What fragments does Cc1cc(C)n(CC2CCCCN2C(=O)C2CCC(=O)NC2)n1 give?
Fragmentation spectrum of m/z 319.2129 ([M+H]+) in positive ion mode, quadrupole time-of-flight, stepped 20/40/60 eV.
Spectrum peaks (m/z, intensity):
**Strong** 152.1076 [C9H14NO+], 223.1455 [C12H19N2O2+]
**Medium** 98.0968 [C6H12N+], 319.2130 [C17H27N4O2+]
